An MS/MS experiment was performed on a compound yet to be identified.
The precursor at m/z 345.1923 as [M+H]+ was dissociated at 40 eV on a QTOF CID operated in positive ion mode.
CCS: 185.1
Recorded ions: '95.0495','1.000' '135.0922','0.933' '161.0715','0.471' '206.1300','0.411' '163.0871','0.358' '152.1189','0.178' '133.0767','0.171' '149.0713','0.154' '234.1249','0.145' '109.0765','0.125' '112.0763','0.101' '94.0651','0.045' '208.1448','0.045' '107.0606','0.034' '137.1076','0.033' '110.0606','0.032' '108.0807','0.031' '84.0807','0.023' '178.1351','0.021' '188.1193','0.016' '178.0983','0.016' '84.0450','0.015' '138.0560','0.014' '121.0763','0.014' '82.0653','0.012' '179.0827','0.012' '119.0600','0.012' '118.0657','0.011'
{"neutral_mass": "344.1848", "formula": "C18H24N4O3", "rdbe": "9", "groups": "amide, lactam, furan, pyrazole", "smiles": "C1C(=O)N(CC)C(c2cnn(C)c2C)C1C(=O)NCc1occc1C", "name": "(2S,3S)-2-(1,5-dimethyl-1H-pyrazol-4-yl)-1-ethyl-N-[(3-methylfuran-2-yl)methyl]-5-oxopyrrolidine-3-carboxamide"}
